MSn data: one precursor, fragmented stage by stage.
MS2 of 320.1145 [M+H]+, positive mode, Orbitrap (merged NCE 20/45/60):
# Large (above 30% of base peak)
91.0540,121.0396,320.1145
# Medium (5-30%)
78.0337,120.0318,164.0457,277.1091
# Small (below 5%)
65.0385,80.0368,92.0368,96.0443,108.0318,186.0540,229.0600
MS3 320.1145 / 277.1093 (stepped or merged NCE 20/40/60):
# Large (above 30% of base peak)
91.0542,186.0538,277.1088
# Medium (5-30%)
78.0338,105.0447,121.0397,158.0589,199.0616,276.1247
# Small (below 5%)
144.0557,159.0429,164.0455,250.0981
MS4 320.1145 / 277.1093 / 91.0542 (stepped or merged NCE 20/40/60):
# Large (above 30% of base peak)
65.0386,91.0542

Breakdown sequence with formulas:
C17H14N5O2+, minus CHNO gives C16H13N4O+, minus C9H6N4O gives C7H7+
Question: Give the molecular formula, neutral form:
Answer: C17H13N5O2
Question: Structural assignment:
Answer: O=c1nc(Oc2cnn(Cc3ccccc3)c2)[nH]c2cnccc12
